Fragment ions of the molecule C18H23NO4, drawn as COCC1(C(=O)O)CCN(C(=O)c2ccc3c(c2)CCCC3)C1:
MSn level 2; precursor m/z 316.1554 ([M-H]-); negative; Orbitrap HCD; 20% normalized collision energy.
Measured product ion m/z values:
ABUNDANT, over 30%: 240.139	316.155 | LESS ABUNDANT, 5 to 30%: 75.009	272.166 | LOW ABUNDANCE, up to 5%: 147.082	254.119
